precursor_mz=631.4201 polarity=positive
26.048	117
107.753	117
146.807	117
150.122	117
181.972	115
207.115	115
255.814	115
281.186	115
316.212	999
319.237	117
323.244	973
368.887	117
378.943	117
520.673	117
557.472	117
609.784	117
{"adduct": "[2M+H]+", "neutral_mass": "315.2059", "formula": "C17H25N5O", "rdbe": "8", "groups": "amide, imidazole, pyrazole", "smiles": "CC(C)c1nc2c([nH]1)CC(C(=O)NCCCn1cccn1)CC2", "instrument": "Bruker timsTOF Pro 2", "collision_energy": "20 eV", "ccs": "240.4"}
